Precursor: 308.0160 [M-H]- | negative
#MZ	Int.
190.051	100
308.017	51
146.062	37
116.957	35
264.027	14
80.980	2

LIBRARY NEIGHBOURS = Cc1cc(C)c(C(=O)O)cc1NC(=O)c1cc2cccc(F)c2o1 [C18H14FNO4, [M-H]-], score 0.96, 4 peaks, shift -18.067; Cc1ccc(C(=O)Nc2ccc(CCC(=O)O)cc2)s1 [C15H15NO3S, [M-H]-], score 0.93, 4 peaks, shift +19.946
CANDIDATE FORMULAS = C7H12ClN7OS2 (-0.2 ppm), C14H12ClNO3S (+2.1 ppm), C12H11ClF3NOS (+10.0 ppm); 76 CHNOPSFCl formulas within 10 ppm
FORMULA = C14H12ClNO3S
PRECURSOR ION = C14H11ClNO3S-
FRAGMENTS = 264.027 C13H11ClNOS-; 190.051 C10H8NO3-; 146.062 C9H8NO-; 116.957 C4H2ClS-
SMILES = Cc1cc(NC(=O)c2ccc(Cl)s2)cc(C(=O)O)c1C
NAME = 5-(5-chlorothiophene-2-amido)-2,3-dimethylbenzoic acid
INSTRUMENT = Bruker timsTOF Pro 2
COLLISION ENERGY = 20 eV
CCS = 171.2
